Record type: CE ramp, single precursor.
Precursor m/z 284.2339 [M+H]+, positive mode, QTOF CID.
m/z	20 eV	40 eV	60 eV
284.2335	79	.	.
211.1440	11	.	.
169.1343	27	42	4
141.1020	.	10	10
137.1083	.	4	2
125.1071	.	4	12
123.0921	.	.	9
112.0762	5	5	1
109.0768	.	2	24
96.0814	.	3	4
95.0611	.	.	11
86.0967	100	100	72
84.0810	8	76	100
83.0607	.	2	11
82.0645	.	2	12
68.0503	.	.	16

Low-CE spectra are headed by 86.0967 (C5H12N+); high-CE spectra are headed by 84.0810 (C5H10N+).
{"fragments": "211.1440 C11H19N2O2+; 169.1343 C9H17N2O+; 125.1071 C7H13N2+; 109.0768 C6H9N2+; 95.0611 C5H7N2+; 86.0967 C5H12N+; 84.0810 C5H10N+; 83.0607 C4H7N2+", "formula": "C15H29N3O2", "smiles": "COCCN1C(C)CN(C(=O)CN(C)C2CC2)CC1C"}
